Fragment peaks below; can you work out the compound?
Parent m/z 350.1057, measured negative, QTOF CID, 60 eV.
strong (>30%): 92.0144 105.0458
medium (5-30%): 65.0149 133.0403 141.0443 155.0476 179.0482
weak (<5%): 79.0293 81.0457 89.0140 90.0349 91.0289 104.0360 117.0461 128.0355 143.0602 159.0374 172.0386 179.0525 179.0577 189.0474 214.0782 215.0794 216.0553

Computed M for [M-H]-: 350.1057 + 1.0073 = 351.1130
Elemental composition C18H14FN5O2 (-0.5 ppm, RDBE 14), picked from 75 formulas within 10 ppm.
Main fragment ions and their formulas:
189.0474 C10H6FN2O-, loss of C8H7N3O
143.0602 C9H7N2-, loss of C9H6FN3O2
141.0443 C9H5N2-, loss of C9H8FN3O2
133.0403 C7H5N2O-, loss of C11H8FN3O
117.0461 C7H5N2-, loss of C11H8FN3O2
105.0458 C6H5N2-, loss of C12H8FN3O2
79.0293 C4H3N2-, loss of C14H10FN3O2
65.0149 C3HN2-, loss of C15H12FN3O2
Fragment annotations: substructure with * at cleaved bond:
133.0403 *c1cc(-c2ccco2)[nH]n1
79.0293 *n1cc(C)cn1
Verdict: Cc1cnn(-c2ccc(NC(=O)c3cc(-c4ccco4)[nH]n3)cc2F)c1 (formula C18H14FN5O2).
